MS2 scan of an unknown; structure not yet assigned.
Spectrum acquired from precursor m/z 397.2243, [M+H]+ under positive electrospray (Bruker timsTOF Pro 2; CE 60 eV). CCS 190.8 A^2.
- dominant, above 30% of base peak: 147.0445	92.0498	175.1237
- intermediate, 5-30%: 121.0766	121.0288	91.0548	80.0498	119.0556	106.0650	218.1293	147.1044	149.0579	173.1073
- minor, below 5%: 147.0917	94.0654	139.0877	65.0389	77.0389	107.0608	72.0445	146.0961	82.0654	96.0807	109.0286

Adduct [M+H]+ -> M = 397.2243 - 1.0073 = 396.2170 Da
A 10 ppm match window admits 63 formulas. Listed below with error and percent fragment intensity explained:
C15H28N10OS +0.5 ppm, 100%
C19H29FN4O4 -0.7 ppm, 100%
C22H28N4O3 +2.2 ppm, 100%
C17H29ClN8O +4.4 ppm, 100%
C16H29N8O2P +4.8 ppm, 100%
Parsimony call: C22H28N4O3 (+2.2 ppm, RDBE 11) beats C15H28N10OS, which covers the fragments equally but needs more heteroatom kinds.
Identify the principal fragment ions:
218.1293 C12H16N3O+, loss of C10H13NO2
175.1237 C11H15N2+, loss of C11H14N2O3
147.0445 C9H7O2+, loss of C13H22N4O
121.0766 C7H9N2+, loss of C15H20N2O3
121.0288 C7H5O2+, loss of C15H24N4O
106.0650 C7H8N+, loss of C15H21N3O3
92.0498 C6H6N+, loss of C16H23N3O3
91.0548 C7H7+, loss of C15H22N4O3
80.0498 C5H6N+, loss of C17H23N3O3
Substructures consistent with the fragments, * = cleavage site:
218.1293 *C(=O)NC1CCN(Cc2ccncc2)CC1
175.1237 *C1CCN(Cc2ccncc2)CC1
147.0445 *CC1COc2ccccc2O1
121.0288 *COc1ccccc1O*
Assigned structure CN(CC1COc2ccccc2O1)C(=O)NC1CCN(Cc2ccncc2)CC1; molecular formula C22H28N4O3.
Be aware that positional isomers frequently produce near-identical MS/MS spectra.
